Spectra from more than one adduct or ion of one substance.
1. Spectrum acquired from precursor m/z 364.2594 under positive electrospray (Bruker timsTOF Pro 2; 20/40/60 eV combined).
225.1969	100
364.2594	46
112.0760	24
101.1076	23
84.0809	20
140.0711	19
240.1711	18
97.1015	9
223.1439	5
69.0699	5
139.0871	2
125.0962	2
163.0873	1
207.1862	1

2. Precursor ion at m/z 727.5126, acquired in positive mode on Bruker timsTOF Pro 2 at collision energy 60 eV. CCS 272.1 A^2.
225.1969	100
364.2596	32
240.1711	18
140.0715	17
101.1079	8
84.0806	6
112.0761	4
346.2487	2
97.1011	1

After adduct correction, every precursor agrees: 363.2521 from 364.2594 as [M+H]+, 363.2527 from 727.5126 as [2M+H]+.
Question: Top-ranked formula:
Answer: C20H33N3O3
Question: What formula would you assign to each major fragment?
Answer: from the [2M+H]+ precursor, 364.2596 C20H34N3O3+, 240.1711 C12H22N3O2+, 225.1969 C13H25N2O+, 140.0715 C7H10NO2+, 101.1079 C5H13N2+
Question: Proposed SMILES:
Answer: CC1CN(C(=O)C2CCNC(=O)CC2)CC1NC(=O)CC1CCCCC1
